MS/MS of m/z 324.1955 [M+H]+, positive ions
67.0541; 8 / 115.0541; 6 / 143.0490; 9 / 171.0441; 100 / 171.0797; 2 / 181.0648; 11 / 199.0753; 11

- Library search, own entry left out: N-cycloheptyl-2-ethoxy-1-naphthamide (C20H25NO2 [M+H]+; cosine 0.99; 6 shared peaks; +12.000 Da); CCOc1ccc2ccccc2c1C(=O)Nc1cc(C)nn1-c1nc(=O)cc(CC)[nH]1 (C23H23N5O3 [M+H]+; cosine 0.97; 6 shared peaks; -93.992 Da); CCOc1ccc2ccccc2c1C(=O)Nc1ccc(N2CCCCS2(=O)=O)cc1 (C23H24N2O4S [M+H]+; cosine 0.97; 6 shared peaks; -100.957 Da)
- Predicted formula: C21H25NO2
- Any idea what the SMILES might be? CCOc1ccc2ccccc2c1C(=O)NCCC1=CCCCC1
- Compound: N-[2-(1-cyclohexen-1-yl)ethyl]-2-ethoxy-1-naphthamide
- Which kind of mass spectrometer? Orbitrap ID-X
- Collision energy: NCE 60
